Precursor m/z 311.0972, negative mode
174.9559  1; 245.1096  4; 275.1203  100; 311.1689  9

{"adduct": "[M+Cl]-", "candidate_formulas": "C16H21O2P (-0.4 ppm), C15H17FN2O2 (+1.4 ppm), C12H21ClF4 (+3.6 ppm), C13H22FO3P (-4.6 ppm); 11 CHNOPSFCl formulas within 5 ppm", "formula": "C15H17FN2O2", "precursor_ion": "C15H17ClFN2O2-", "fragments": "275.1203 C15H16FN2O2-, 245.1096 C14H14FN2O-", "neutral_losses": "ClH (hydrogen chloride) to 275.1203", "smiles": "C(CO)C1(NC(=O)c2cc3c(C)cc(F)cc3[nH]2)CC1", "instrument": "Orbitrap ID-X", "collision_energy": "NCE 20%"}
